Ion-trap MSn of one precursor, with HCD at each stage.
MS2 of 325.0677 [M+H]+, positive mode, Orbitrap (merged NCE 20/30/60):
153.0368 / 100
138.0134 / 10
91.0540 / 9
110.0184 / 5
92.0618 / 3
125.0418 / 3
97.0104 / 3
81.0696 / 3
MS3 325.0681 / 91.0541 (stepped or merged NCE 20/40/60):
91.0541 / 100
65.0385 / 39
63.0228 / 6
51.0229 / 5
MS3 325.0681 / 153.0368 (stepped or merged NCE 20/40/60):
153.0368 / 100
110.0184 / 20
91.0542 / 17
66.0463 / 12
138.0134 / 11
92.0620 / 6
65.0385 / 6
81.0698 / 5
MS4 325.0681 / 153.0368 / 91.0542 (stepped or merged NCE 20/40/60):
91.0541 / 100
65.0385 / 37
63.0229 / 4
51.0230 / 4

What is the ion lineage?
C14H17N2O3S2+, minus C6H8N2O2S gives C8H9OS+, minus CH2OS gives C7H7+
Q: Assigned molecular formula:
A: C14H16N2O3S2
Q: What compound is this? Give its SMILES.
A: CCc1sc(C(=O)NCc2nc(C)c(C(=O)O)s2)cc1C
